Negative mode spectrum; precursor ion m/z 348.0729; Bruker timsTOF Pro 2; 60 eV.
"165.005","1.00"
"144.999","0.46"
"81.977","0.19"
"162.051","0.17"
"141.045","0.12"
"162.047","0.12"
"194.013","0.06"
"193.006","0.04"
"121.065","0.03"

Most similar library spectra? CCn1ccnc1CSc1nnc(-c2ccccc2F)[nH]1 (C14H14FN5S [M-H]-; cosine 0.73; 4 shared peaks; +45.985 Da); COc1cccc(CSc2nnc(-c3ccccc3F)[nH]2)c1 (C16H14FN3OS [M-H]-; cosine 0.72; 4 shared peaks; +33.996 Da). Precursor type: [M-H]-. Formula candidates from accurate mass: C18H12FN5S (+1.2 ppm), C9H21ClFN5O2S2 (-2.1 ppm), C11H16ClN5O6 (+3.6 ppm); 95 CHNOPSFCl formulas within 10 ppm. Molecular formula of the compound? C18H12FN5S. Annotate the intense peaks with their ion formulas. 162.047 C8H5FN3-; 141.045 C9H5N2-. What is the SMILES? N#Cc1c(CSc2nnc(-c3ccccc3F)[nH]2)cn2ccccc12.
